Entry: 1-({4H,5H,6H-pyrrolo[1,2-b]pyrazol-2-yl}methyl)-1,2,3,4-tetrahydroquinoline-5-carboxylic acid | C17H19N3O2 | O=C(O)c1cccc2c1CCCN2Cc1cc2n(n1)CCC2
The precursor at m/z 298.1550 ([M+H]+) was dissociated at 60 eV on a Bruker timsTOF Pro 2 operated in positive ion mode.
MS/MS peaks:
strong (>30%): 121.0767
medium (5-30%): 77.0396 91.0550
weak (<5%): 94.0658
Ion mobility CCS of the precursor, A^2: 171.7
